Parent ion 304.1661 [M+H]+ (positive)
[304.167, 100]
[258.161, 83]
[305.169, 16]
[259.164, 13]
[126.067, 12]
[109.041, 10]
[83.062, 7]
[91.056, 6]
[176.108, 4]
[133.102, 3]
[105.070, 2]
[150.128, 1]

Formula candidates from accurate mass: C16H21N3O3 (+1.8 ppm), C14H23F2N3S (+2.5 ppm), C13H25ClF3NO (+3.8 ppm), C10H22N7O2P (+5.2 ppm), C16H21F4N (-7.2 ppm); 20 CHNOPSFCl formulas within 10 ppm
What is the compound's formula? C16H21N3O3
Functional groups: carboxylic acid; amide; pyrazole
Structure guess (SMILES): Cn1nccc1C(=O)NC1(C(=O)O)C2CC3CC(C2)CC1C3
Instrument: Bruker timsTOF Pro 2
Collision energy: stepped 20/40/60 eV
